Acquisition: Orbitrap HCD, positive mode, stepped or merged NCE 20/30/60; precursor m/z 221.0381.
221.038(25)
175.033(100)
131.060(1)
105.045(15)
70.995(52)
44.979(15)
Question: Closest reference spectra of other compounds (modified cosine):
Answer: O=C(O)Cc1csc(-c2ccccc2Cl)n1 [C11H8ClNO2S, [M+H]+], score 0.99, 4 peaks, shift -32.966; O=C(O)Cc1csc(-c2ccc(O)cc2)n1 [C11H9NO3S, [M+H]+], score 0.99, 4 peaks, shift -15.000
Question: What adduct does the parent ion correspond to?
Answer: [M+H]+
Question: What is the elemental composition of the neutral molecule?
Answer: C10H8N2O2S
Question: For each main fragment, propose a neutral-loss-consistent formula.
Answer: 175.033 C9H7N2S+
Question: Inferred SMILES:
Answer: n1ccccc1-c1nc(CC(=O)O)cs1
